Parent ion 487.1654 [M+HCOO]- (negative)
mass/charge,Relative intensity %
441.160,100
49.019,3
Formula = C22H26N4O4S
Groups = amide; sulfonamide; benzene ring; pyrrolidine; furan; pyrazole
Name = 2-METHYL-N-(3-PHENYLPROPYL)-5-[4-(PYRROLIDINE-1-CARBONYL)-1H-PYRAZOL-5-YL]FURAN-3-SULFONAMIDE
Smiles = Cc1oc(-c2[nH]ncc2C(=O)N2CCCC2)cc1S(=O)(=O)NCCCc1ccccc1
Instrument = Orbitrap ID-X
Collision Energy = 15% (normalized)
